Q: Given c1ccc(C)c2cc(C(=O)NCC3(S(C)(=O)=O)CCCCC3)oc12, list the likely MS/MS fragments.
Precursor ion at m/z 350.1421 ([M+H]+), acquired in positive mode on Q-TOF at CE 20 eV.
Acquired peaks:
270.150:100[C17H20NO2+] 350.143:14[C18H24NO4S+] 176.071:8[C10H10NO2+] 159.045:6[C10H7O2+] 188.071:5[C11H10NO2+]
CCS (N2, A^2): 182.5
